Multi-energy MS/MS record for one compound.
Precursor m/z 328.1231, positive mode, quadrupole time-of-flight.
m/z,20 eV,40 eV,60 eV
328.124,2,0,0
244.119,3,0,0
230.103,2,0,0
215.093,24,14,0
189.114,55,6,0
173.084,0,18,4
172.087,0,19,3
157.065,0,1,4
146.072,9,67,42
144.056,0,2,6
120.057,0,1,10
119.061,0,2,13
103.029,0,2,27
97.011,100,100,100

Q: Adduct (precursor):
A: [M+H]+
Q: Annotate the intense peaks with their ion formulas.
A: 215.093 C11H11N4O+, 189.114 C10H13N4+, 173.084 C9H9N4+, 172.087 C10H10N3+, 146.072 C8H8N3+, 120.057 C6H6N3+, 119.061 C7H7N2+, 103.029 C6H3N2+
Q: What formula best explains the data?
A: C16H17N5OS
Q: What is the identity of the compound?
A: 4-(4-cyanopyridin-2-yl)-N-[(thiophen-2-yl)methyl]piperazine-1-carboxamide
Q: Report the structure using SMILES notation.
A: N#Cc1ccnc(N2CCN(C(=O)NCc3cccs3)CC2)c1
